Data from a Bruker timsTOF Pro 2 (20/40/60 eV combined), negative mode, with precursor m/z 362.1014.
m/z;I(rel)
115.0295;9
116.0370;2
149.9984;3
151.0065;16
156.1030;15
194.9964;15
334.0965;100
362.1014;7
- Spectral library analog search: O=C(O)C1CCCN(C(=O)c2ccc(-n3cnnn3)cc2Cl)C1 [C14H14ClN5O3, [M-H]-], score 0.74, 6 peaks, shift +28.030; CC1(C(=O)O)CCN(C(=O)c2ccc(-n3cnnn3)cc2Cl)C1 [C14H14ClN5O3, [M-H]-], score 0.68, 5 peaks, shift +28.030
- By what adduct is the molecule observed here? [M-H]-
- Which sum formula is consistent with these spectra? C16H18ClN5O3
- Major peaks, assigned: 156.1030 C8H14NO2-
- Give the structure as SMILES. O=C(O)CCC1CCCCN1C(=O)c1ccc(-n2cnnn2)cc1Cl
